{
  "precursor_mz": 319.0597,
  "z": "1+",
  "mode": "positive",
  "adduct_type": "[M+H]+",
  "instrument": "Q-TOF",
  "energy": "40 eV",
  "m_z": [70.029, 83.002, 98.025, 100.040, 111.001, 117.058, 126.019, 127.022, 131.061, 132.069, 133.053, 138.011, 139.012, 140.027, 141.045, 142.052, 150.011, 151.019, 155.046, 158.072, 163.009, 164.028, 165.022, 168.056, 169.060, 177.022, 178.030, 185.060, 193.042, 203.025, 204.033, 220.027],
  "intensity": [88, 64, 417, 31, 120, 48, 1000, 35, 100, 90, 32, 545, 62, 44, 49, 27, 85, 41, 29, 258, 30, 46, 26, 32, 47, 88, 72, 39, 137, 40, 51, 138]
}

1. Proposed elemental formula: C14H11ClN4O3
2. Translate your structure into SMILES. COc1cc(C(=O)Nc2cnn(-c3ccccc3Cl)c2)on1
